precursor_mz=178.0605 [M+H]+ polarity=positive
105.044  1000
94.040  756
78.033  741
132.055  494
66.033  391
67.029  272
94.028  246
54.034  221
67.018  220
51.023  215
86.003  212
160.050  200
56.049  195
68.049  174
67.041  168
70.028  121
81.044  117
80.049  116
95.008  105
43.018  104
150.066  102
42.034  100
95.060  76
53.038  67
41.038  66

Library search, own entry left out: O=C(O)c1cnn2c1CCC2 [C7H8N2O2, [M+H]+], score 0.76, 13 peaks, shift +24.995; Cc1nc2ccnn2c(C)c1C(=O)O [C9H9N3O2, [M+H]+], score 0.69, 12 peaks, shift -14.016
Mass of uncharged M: 177.0538
Anyone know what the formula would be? C8H7N3O2
Assign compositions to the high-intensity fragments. 160.050 C8H6N3O+; 150.066 C7H8N3O+; 132.055 C7H6N3+
Record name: 7-methylpyrazolo[1,5-a]pyrimidine-6-carboxylic acid
In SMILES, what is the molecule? Cc1c(C(=O)O)cnc2ccnn12
Which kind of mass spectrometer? Orbitrap ID-X
Energy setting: NCE 60%
